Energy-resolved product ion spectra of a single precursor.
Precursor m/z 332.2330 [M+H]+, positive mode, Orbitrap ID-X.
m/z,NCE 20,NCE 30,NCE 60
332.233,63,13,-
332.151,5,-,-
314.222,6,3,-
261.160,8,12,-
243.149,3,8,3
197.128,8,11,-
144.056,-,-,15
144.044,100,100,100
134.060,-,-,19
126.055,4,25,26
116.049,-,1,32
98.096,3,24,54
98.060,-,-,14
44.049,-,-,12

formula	C19H29N3O2
smiles	CC(C)c1ccc(NC(=O)CCC(=O)NCCN2CCCC2)cc1
